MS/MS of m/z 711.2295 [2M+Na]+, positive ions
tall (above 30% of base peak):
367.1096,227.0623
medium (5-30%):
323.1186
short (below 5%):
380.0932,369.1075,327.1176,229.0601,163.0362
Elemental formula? C18H20N2O3S. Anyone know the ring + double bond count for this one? 10. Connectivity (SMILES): O=C(O)CC1(CC(=O)N2CCCC2c2nc3ccccc3s2)CC1. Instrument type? Bruker timsTOF Pro 2. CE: 60 eV. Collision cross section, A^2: 242.0.
